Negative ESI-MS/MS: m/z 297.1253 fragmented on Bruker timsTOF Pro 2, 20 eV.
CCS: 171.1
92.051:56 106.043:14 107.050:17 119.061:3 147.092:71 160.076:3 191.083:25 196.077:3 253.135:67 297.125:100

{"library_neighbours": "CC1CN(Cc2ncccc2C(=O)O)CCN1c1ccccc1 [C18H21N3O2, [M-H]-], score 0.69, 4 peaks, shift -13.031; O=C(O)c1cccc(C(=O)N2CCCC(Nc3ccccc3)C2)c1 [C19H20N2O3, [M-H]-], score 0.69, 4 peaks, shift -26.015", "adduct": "[M-H]-", "formula": "C17H18N2O3", "precursor_ion": "C17H17N2O3-", "fragments": "253.135 C16H17N2O-, 191.083 C10H11N2O2-, 147.092 C9H11N2-, 107.050 C7H7O-, 92.051 C6H6N-", "smiles": "CC1CN(Cc2ncccc2C(=O)O)Cc2ccccc2O1"}
